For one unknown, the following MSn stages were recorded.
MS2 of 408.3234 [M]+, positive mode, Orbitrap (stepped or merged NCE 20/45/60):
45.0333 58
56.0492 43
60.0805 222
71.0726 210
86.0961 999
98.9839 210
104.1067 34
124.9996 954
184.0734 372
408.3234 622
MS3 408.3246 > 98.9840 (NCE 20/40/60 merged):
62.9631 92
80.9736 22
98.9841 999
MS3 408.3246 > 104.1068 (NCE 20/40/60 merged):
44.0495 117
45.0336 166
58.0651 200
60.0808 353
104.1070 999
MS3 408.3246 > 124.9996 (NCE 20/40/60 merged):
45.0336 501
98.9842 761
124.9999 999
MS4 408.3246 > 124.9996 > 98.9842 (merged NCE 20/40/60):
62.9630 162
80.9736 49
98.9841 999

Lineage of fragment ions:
C21H47NO4P+ -(C21H43N)-> H4O4P+
C21H47NO4P+ -(C16H33O3P)-> C5H14NO+
C21H47NO4P+ -(C19H41N)-> C2H6O4P+ -(C2H2)-> H4O4P+
1. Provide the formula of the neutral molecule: C21H47NO4P+
2. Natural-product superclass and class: Fatty acids; Glycerophospholipids
3. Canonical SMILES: C(CCCCCCCC)CCCCCCCOP(=O)(O)OCC[N+](C)(C)C
4. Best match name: Miltefosine
